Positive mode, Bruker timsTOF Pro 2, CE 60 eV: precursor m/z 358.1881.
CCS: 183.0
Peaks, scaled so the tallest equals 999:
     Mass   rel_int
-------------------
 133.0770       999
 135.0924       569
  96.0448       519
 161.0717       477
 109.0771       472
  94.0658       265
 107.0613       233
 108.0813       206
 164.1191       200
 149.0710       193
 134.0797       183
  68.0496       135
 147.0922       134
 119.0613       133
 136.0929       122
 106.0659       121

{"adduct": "[M+H]+", "neutral_mass": "357.1801", "precursor_ion": "C18H24N5O3+", "formula": "C18H23N5O3", "smiles": "n1oc(CNC(=O)C2CC(=O)N(C3CC3)C2c2cnn(C)c2C)cc1C"}
